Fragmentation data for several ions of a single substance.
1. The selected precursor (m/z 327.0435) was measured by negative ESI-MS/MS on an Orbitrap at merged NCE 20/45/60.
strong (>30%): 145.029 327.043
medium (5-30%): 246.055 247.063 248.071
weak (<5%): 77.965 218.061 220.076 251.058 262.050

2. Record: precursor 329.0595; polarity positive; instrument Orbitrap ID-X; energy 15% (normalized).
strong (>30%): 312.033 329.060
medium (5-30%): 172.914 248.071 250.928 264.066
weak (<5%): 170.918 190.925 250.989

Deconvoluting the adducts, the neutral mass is 328.0508 from 327.0435 as [M-H]-; 328.0522 from 329.0595 as [M+H]+.
1. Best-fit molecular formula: C16H12N2O4S
2. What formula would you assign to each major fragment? from the [M-H]- precursor, 248.071 C16H10NO2-; 247.063 C16H9NO2-; 246.055 C16H8NO2-
3. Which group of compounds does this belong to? Naphthalenes / Naphthoquinones
4. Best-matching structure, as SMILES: c1(S(N)(=O)=O)ccc(NC2=CC(=O)c3ccccc3C2=O)cc1
